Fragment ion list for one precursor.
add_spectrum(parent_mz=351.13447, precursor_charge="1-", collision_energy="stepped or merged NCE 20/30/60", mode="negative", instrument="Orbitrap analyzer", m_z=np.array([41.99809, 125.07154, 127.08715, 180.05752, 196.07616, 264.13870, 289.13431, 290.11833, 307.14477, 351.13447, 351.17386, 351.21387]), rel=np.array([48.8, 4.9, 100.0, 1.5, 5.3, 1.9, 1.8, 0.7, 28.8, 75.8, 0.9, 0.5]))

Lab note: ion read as [M-H]-, so M = 351.13447 + 1.0073 = 352.1417 Da.
Against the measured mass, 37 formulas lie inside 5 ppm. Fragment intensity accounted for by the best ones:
C12H24N4O6S +0.3 ppm, 100%
C10H18F2N8O4 -0.5 ppm, 100%
C20H20N2O4 -1.6 ppm, 100%
C11H22FN6O4P -1.9 ppm, 100%
C17H21FN2O5 -4.8 ppm, 100%
Tied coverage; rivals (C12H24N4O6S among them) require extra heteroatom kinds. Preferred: C20H20N2O4, -1.6 ppm, RDBE 12.
Fragment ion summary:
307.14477 C19H19N2O2-, loss of carbon dioxide (CO2)
196.07616 C13H10NO-, loss of C7H9NO3
127.08715 C6H11N2O-, loss of C14H8O3
125.07154 C6H9N2O-, loss of C14H10O3
41.99809 CNO-, loss of C19H19NO3; cyanate
Structural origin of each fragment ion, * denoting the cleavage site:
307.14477 *c1ccccc1-c1ccccc1C(=O)N1CCC(C(N)=O)CC1
127.08715 *N1CCC(C(N)=O)CC1
125.07154 *N1CCC(C(N)=O)CC1
Identified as O=C(N)C1CCN(C(=O)c2ccccc2-c2ccccc2C(=O)O)CC1 (molecular formula C20H20N2O4).
